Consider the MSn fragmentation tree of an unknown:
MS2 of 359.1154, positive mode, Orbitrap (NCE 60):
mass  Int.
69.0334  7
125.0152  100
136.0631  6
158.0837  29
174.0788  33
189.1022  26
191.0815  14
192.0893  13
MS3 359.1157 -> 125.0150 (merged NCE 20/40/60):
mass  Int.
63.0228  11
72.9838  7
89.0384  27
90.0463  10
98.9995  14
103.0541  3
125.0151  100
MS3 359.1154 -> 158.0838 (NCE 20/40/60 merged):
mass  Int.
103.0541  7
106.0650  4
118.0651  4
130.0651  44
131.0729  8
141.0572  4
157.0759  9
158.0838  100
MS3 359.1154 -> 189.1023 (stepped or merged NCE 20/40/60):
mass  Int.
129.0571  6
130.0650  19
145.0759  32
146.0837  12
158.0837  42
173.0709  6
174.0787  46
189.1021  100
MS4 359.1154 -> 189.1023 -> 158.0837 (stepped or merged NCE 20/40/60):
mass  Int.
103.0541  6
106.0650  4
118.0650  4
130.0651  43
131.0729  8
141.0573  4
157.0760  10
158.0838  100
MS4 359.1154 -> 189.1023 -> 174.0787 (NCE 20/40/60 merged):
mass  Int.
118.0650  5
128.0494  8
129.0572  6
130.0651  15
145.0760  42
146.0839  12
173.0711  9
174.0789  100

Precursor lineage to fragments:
C19H20ClN2O3+ -(C12H14N2O3)-> C7H6Cl+
C19H20ClN2O3+ -(C9H10ClO3)-> C10H10N2+
C19H20ClN2O3+ -(C8H7ClO2)-> C11H13N2O+ -(CH3O)-> C10H10N2+
C19H20ClN2O3+ -(C8H7ClO2)-> C11H13N2O+ -(CH3)-> C10H10N2O+
Adduct: [M+H]+
Formula: C19H19ClN2O3
Smiles: COc1ccc(NC(=O)Cc2ccc(Cl)cc2)cc1N1CCCC1=O
